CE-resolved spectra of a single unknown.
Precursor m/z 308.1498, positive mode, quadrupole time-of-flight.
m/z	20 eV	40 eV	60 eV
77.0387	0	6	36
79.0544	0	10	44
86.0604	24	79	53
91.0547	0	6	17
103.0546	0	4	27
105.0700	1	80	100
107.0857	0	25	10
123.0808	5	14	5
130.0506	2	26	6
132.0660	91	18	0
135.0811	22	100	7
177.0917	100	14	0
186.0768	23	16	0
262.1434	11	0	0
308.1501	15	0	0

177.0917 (C11H13O2+) is most intense at low collision energy but is overtaken by 105.0700 (C8H9+) at high collision energy.
- Which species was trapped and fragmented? [M+H]+
- Note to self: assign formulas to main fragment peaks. 262.1434 C15H20NO3+; 186.0768 C8H12NO4+; 177.0917 C11H13O2+; 135.0811 C9H11O+; 132.0660 C5H10NO3+; 130.0506 C5H8NO3+; 123.0808 C8H11O+; 107.0857 C8H11+
- Which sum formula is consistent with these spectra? C16H21NO5
- Structure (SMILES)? c1cc(OCCC(=O)N2CCOCC2C(=O)O)cc(C)c1C
- Identify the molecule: 4-[3-(3,4-dimethylphenoxy)propanoyl]morpholine-3-carboxylic acid
